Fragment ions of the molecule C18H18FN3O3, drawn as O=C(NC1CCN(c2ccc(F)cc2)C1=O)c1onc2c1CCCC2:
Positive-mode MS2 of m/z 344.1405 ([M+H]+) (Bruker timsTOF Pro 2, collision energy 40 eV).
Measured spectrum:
80.0132 [6], 95.0292 [5], 122.0403 [25], 122.0609 [5], 124.0562 [95], 130.0658 [3], 135.0488 [4], 136.0563 [3], 150.0555 [25], 150.0716 [31], 178.0667 [100], 187.0861 [3]
